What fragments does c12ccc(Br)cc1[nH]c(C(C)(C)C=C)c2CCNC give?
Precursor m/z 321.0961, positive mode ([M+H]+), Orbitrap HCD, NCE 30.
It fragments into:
44.0496  0.138 <C2H6N+> | 69.0699  0.157 <C5H9+> | 182.0968  0.029 <C13H12N+> | 196.1123  0.245 <C14H14N+> | 207.9761  0.339 <C9H7BrN+> | 209.1203  0.080 <C15H15N+> | 211.1360  0.121 <C15H17N+> | 221.9918  0.059 <C10H9BrN+> | 233.9919  0.040 <C11H9BrN+> | 246.9996  0.028 <C12H10BrN+> | 248.0075  0.042 <C12H11BrN+> | 260.0074  0.065 <C13H11BrN+> | 261.0151  0.031 <C13H12BrN+> | 275.0310  0.132 <C14H14BrN+> | 278.0545  0.029 <C14H17BrN+> | 290.0543  1.000 <C15H17BrN+>
